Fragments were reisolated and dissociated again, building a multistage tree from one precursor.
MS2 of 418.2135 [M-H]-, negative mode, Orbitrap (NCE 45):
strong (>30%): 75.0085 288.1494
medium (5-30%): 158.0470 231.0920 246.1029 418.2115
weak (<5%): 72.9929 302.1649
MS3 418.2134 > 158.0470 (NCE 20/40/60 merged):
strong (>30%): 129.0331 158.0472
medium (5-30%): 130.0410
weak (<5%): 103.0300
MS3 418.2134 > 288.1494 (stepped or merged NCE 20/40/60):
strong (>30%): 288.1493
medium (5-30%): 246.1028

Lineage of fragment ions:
C25H28N3O3- -(C6H10O3)-> C19H18N3-
Formula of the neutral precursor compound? C25H29N3O3. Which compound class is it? Amines. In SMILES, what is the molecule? C(CCN(c1cnc(-c2ccccc2)c(-c2ccccc2)n1)C(C)C)COCC(=O)O.
